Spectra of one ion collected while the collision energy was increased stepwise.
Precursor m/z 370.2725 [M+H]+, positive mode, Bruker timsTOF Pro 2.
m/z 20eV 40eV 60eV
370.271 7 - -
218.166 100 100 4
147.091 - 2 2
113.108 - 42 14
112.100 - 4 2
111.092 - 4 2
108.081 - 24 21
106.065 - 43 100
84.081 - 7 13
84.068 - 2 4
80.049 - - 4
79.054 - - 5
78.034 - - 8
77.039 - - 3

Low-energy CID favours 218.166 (C13H20N3+), whereas high-energy CID favours 106.065 (C7H8N+).
Dominant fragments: 218.166 C13H20N3+, 113.108 C6H13N2+, 108.081 C7H10N+, 106.065 C7H8N+, 84.081 C5H10N+. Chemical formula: C20H31N7. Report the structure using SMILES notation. CC(c1cccnc1)N1CCN(C(C)c2nnnn2C2CCCCC2)CC1. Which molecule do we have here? 1-[1-(1-cyclohexyl-1H-1,2,3,4-tetrazol-5-yl)ethyl]-4-[1-(pyridin-3-yl)ethyl]piperazine.
